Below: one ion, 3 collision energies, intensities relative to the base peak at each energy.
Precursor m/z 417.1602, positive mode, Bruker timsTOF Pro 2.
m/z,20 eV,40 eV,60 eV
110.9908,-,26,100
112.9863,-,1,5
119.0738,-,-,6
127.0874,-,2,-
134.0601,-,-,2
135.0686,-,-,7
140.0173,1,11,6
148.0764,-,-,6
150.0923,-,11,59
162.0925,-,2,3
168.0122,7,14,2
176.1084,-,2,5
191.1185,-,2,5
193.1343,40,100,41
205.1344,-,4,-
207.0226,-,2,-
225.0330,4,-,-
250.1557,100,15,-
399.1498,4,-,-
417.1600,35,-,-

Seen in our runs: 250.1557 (C13H20N3O2+) tops the low-energy scan, 110.9908 (C5H3OS+) tops the high-energy scan.
Question: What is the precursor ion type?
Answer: [M+H]+
Question: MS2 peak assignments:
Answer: 250.1557 C13H20N3O2+; 193.1343 C11H17N2O+; 168.0122 C7H6NO2S+; 150.0923 C9H12NO+; 140.0173 C6H6NOS+; 110.9908 C5H3OS+
Question: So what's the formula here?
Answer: C20H24N4O4S
Question: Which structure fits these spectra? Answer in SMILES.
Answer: c1ccsc1C(=O)NCC(=O)NCC(=O)N1CCN(c2cccc(OC)c2)CC1
Question: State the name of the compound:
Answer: N-{2-[4-(3-methoxyphenyl)piperazin-1-yl]-2-oxoethyl}-2-[(thiophen-2-yl)formamido]acetamide
